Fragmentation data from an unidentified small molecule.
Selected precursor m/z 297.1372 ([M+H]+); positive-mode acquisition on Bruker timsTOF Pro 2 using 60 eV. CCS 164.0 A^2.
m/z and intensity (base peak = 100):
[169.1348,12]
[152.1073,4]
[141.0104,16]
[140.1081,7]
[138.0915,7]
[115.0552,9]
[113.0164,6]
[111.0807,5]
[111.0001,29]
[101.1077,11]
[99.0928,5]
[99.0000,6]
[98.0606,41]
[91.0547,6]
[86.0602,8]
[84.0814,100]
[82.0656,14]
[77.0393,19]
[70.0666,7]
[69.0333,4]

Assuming [M+H]+, subtracting the adduct gives 297.1372 - 1.0073 = 296.1299 Da for the neutral.
Candidate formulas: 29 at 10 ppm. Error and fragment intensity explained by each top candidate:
C15H21ClN2O2 +2.6 ppm, 100%
C14H21N2O3P +3.2 ppm, 100%
C13H17FN4O3 +4.9 ppm, 98%
C18H17FN2O -8.7 ppm, 98%
Same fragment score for C15H21ClN2O2 and C14H21N2O3P; reported formula C15H21ClN2O2 (error +2.6 ppm, RDBE 6).
Peak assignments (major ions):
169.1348 C9H17N2O+, loss of C6H5ClO
141.0104 C7H6ClO+, loss of C8H16N2O
115.0552 C9H7+, loss of C6H15ClN2O2
111.0001 C6H4Cl+, loss of C9H18N2O2
101.1077 C5H13N2+, loss of C10H9ClO2
98.0606 C5H8NO+, loss of C10H14ClNO
84.0814 C5H10N+, loss of C10H12ClNO2
82.0656 C5H8N+, loss of C10H14ClNO2
77.0393 C6H5+, loss of C9H17ClN2O2; phenyl
The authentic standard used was 1-[3-(aminomethyl)pyrrolidin-1-yl]-4-(2-chlorophenoxy)butan-1-one, C15H21ClN2O2, SMILES NCC1CCN(C(=O)CCCOc2ccccc2Cl)C1.
A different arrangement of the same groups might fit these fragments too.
